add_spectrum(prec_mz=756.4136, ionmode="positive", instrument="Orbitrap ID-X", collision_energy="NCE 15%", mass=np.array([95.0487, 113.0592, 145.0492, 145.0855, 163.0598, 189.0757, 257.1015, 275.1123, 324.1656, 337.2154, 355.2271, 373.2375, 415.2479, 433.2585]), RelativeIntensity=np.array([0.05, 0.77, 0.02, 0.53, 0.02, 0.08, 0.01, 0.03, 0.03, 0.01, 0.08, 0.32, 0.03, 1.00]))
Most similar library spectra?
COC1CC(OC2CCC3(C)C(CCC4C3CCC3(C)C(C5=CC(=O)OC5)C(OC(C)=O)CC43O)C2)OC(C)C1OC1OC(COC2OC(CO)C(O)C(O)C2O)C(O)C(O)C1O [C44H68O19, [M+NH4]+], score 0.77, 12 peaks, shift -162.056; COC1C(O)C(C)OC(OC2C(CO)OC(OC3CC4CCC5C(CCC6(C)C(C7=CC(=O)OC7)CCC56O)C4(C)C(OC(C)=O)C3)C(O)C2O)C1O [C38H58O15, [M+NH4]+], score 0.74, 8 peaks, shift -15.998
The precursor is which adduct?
[M+NH4]+
Exact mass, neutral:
738.3827
Which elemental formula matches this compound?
C38H58O14
Peak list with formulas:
433.2585 C25H37O6+; 145.0855 C7H13O3+; 113.0592 C6H9O2+
Count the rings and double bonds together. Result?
10
Biosynthetic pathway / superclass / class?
Terpenoids / Steroids
Tentative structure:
COC1CC(OC2CCC3(C)C(CCC4C3CCC3(C)C(C5=CC(=O)OC5)C(OC(C)=O)CC43O)C2)OC(C)C1OC1OC(CO)C(O)C(O)C1O
Record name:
Urechitoxin
What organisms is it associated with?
Pentalinon luteum, Nerium oleander
